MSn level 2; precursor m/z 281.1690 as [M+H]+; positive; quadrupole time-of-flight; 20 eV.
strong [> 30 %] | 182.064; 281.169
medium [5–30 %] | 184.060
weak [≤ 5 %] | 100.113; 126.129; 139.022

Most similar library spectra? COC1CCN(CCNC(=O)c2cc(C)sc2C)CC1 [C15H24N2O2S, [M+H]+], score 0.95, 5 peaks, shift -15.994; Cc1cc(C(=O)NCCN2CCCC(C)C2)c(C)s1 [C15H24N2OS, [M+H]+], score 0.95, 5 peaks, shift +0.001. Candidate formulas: C10H19F3N6 (-2.2 ppm), C15H24N2OS (+2.8 ppm), C20H21F (-3.6 ppm), C17H22F2O (-7.7 ppm), C16H25O2P (+8.9 ppm); 16 CHNOPSFCl formulas within 10 ppm. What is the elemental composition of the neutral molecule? C15H24N2OS. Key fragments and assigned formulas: 182.064 C9H12NOS+; 139.022 C7H7OS+. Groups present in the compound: amide; tertiary amine; thiophene. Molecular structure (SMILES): Cc1cc(C(=O)NCCN2CCCCCC2)c(C)s1. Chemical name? N-[2-(azepan-1-yl)ethyl]-2,5-dimethylthiophene-3-carboxamide.
